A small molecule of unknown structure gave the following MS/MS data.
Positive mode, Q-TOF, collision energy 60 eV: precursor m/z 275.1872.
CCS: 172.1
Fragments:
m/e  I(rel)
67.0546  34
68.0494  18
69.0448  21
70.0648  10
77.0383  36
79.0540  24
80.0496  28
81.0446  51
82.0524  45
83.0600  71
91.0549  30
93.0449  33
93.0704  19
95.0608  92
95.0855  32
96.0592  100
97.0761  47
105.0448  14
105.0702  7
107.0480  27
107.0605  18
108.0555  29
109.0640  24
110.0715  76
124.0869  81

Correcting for [M+H]+, the parent compound comes out at 275.1872 - 1.0073 = 274.1799 Da.
Of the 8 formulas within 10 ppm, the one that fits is C15H22N4O (+2.1 ppm, RDBE 7).
Subformula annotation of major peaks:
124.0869 C6H10N3+, loss of C9H13NO
110.0715 C5H8N3+, loss of C10H15NO
97.0761 C5H9N2+, loss of C10H14N2O
95.0608 C5H7N2+, loss of C10H16N2O
83.0600 C4H7N2+, loss of C11H16N2O
82.0524 C4H6N2+, loss of C11H17N2O
81.0446 C4H5N2+, loss of C11H18N2O
77.0383 C6H5+, loss of C9H18N4O
67.0546 C5H7+, loss of C10H16N4O
The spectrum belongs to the C15H22N4O compound Cn1cc(N2CCN(CC3CC=CCC3)CC2=O)cn1.
